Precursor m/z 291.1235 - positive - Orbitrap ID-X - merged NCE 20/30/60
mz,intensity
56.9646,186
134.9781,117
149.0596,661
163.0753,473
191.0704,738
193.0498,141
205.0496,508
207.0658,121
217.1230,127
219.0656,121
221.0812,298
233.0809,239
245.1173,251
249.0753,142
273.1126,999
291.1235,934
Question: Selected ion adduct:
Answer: [M+H-H2O]+
Question: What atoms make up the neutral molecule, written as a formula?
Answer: C16H20O6
Question: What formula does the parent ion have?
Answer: C16H19O5+
Question: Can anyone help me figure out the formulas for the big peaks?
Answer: 273.1126 C16H17O4+; 205.0496 C11H9O4+; 191.0704 C11H11O3+; 163.0753 C10H11O2+; 149.0596 C9H9O2+
Question: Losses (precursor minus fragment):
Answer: H2O (water) to 273.1126
Question: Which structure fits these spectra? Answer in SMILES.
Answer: c1c(OC)cc2cc(CC(O)CC(C)O)oc(=O)c2c1OC
